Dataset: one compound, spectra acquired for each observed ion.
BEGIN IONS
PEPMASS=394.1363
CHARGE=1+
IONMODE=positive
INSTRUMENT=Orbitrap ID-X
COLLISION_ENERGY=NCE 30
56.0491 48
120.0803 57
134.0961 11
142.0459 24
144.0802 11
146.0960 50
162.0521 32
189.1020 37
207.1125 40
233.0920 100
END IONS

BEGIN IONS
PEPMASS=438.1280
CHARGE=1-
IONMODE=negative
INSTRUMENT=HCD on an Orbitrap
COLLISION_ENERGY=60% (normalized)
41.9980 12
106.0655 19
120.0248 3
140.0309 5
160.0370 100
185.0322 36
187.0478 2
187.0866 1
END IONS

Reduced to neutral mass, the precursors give 393.1290 from 394.1363 as [M+H]+; 393.1298 from 438.1280 as [M+HCOO]-.
Provide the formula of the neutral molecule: C19H18F3N3O3
Determine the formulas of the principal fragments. from the [M+HCOO]- precursor, 41.9980 CNO-
Any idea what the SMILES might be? Cc1ccc(N2CC(CNC(=O)Nc3ccccc3C(F)(F)F)OC2=O)cc1
